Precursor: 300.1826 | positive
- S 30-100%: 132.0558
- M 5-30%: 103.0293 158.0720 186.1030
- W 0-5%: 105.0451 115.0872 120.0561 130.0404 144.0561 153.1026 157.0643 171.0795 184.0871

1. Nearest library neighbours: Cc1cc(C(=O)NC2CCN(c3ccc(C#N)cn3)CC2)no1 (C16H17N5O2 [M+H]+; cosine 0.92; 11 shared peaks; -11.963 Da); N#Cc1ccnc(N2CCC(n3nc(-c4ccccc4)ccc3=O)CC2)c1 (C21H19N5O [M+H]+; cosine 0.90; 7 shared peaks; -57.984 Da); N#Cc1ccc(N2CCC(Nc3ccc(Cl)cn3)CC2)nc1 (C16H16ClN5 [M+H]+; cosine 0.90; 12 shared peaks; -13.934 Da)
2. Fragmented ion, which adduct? [M+H]+
3. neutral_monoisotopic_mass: 299.1746
4. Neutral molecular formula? C16H21N5O
5. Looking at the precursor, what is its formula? C16H22N5O+
6. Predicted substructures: nitrile, urea, pyridine, piperidine
7. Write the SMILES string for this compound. CCN1CCN(C2CCN(c3ccc(C#N)cn3)CC2)C1=O
8. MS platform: Bruker timsTOF Pro 2
9. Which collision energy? 40 eV
10. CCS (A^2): 171.1
